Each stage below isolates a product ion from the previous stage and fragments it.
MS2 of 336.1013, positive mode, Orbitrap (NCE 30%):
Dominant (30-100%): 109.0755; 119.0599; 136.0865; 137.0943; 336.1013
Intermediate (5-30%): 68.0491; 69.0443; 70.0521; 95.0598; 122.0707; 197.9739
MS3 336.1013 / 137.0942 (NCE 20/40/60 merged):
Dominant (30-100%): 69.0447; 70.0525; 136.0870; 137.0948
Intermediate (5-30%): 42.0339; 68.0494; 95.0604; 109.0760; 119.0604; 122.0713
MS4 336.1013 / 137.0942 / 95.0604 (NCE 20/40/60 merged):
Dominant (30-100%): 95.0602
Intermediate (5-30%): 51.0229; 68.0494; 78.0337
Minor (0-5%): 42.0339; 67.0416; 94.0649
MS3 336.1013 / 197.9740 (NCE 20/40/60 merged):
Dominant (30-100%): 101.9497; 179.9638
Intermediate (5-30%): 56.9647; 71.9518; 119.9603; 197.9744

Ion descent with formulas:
C15H18N3O4S+, minus C8H7O4S gives C7H11N3+, minus C2H4N gives C5H7N2+
- So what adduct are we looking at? [M+H]+
- So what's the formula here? C15H17N3O4S
- Inferred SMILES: Cn1cc(NS(=O)(=O)c2ccc(CC(=O)O)cc2)c(C2CC2)n1
